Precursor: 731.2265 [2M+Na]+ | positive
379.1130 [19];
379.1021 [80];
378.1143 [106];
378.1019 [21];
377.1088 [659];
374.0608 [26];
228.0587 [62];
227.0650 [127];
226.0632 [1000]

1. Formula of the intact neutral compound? C15H22N4O2S2
2. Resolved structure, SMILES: Cc1nc2c(s1)C(N(C)S(=O)(=O)c1c[nH]c(C(C)C)n1)CCC2
3. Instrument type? Bruker timsTOF Pro 2
4. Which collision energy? 40 eV
5. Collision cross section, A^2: 255.6
